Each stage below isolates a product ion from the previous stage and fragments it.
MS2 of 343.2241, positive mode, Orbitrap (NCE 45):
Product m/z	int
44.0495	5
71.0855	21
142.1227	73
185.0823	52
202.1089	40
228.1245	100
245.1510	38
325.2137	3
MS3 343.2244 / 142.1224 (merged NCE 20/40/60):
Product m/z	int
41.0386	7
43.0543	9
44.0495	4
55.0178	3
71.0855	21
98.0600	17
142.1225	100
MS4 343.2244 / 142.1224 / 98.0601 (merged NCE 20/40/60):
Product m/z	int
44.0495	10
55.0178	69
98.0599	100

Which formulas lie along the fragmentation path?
C18H27N6O+, minus C10H11N5 gives C8H16NO+, minus C3H8 gives C5H8NO+
1. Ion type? [M+H]+
2. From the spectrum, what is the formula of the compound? C18H26N6O
3. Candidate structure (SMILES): CCC(CC)C(=O)NCCNc1ccc(Nc2cccc(C)n2)nn1
